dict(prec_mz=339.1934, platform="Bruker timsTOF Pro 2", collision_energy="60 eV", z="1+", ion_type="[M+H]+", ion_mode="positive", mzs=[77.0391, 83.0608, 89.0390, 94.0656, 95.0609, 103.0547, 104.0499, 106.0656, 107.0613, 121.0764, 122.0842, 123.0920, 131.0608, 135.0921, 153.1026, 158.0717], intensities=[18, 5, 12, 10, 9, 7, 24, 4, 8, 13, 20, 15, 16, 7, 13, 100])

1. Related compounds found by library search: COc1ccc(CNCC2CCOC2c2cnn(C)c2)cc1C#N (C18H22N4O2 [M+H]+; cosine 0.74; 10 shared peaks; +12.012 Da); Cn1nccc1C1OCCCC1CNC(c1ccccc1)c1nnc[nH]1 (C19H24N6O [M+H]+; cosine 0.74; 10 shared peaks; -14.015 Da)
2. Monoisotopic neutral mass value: 338.1855
3. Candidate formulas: C18H22N6O (+1.8 ppm), C13H22F4N6 (+5.7 ppm), C15H32ClN2O2P (-8.5 ppm), C11H27N6O4P (+8.8 ppm); 36 CHNOPSFCl formulas within 10 ppm
4. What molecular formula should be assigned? C18H22N6O
5. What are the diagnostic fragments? 77.0391 = phenyl
6. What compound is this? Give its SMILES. Cn1nccc1C1OCCC1CNCc1cccc(-n2cncn2)c1
